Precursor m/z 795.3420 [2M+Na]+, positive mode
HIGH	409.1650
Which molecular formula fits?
C20H23FN4O3
Which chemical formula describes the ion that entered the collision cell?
C40H46F2N8NaO6+
Major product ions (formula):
409.1650 C20H23FN4NaO3+
Instrument:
Bruker timsTOF Pro 2
Which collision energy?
20 eV
Collision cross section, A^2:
280.8
